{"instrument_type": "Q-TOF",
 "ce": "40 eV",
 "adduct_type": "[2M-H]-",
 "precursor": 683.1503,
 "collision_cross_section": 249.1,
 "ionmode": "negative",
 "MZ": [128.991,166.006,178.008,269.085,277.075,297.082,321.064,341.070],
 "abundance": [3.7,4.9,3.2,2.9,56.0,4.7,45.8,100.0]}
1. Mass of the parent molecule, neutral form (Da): 342.0783
2. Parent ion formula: C30H31Cl2F2N4O8-
3. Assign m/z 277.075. C14H14ClN2O2-
4. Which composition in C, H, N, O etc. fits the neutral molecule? C15H16ClFN2O4
5. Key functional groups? carboxylic acid; amide; benzene ring; piperidine; aryl fluoride; aryl chloride
6. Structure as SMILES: CNC(=O)C1CCC(C(=O)O)N(C(=O)c2cc(Cl)ccc2F)C1
7. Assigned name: (2S,5S)-1-(5-chloro-2-fluorobenzoyl)-5-(methylcarbamoyl)piperidine-2-carboxylic acid
